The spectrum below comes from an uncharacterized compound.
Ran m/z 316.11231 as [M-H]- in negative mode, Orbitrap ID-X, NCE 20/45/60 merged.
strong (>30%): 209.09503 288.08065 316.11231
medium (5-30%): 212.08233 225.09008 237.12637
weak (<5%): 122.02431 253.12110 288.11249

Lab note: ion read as [M-H]-, so M = 316.11231 + 1.0073 = 317.1196 Da.
Of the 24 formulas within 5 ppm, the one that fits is C16H19N3O2S (-0.7 ppm, RDBE 9).
My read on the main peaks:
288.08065 C14H14N3O2S-, loss of ethylene (C2H4)
237.12637 C15H15N3-, loss of CH3O2S
209.09503 C13H11N3-, loss of C3H7O2S
Suggested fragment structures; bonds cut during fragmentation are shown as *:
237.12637 *c1ccc(Nc2cc(C3CCC3)nc(C)n2)cc1
Everything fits 6-cyclobutyl-N-(4-methanesulfonylphenyl)-2-methylpyrimidin-4-amine, C16H19N3O2S, SMILES Cc1nc(Nc2ccc(S(C)(=O)=O)cc2)cc(C2CCC2)n1.
